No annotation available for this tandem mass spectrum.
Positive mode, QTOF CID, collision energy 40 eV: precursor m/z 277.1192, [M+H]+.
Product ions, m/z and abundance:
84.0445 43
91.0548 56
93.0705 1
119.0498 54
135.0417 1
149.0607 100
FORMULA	C14H16N2O4
GROUPS	amide, lactam, benzene ring
SMILES	O=C1CCC(C(=O)NCCc2ccc3c(c2)OCO3)N1
